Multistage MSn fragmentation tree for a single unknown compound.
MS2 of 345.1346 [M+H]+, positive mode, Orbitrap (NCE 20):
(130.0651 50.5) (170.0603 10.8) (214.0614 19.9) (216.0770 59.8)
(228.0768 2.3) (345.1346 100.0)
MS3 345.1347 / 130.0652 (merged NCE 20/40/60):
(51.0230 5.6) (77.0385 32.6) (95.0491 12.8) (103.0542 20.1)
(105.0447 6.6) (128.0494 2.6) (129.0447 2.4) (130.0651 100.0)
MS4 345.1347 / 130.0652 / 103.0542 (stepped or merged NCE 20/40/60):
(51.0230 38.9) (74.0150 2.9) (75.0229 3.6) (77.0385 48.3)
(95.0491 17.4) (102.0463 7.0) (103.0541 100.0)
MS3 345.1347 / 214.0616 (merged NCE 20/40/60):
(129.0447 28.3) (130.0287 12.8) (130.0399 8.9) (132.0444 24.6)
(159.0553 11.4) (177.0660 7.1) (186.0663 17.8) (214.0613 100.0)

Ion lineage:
C20H17N4O2+, minus C11H9N3O2 gives C9H8N+, minus CHN gives C8H7+
C20H17N4O2+, minus C9H9N gives C11H8N3O2+
formula	C20H16N4O2
class	Benzodiazines
smiles	O=C1NCc2nc3ccccc3c(=O)n2C1Cc1c[nH]c2ccccc12
name	Glyantrypine
